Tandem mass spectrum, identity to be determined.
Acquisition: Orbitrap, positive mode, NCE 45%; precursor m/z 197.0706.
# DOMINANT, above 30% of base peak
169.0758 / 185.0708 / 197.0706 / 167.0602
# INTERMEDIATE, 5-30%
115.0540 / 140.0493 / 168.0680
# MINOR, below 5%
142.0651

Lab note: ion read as [M+H]+, so M = 197.0706 - 1.0073 = 196.0633 Da.
Searched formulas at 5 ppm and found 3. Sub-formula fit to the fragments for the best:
C12H8N2O -1.7 ppm, 100%
C4H10ClFN6 -3.2 ppm, 33%
C7H8F4N2 +4.9 ppm, 0%
Only C12H8N2O explains m/z 169.0758, assigning it to C11H9N2+; C4H10ClFN6 does not.
Taking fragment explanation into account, C12H8N2O ranks highest (-1.7 ppm; RDBE 10).
My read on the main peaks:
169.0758 C11H9N2+, loss of carbon monoxide (CO)
168.0680 C11H8N2+, loss of CHO
167.0602 C11H7N2+, loss of formaldehyde (CH2O)
Structural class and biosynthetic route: Alkaloids > Tryptophan alkaloids
Which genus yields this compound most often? Picrasma
Our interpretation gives 9H-pyrido[3,4-b]indole-1-carbaldehyde (C12H8N2O): O=Cc1nccc2c1[nH]c1ccccc12
